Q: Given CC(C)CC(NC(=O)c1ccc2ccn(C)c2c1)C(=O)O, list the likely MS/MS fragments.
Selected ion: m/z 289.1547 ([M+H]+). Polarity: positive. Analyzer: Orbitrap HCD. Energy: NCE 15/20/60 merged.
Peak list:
m/z (Th), Int.
158.060, 100
130.065, 32
148.075, 10
103.054, 8
106.065, 3
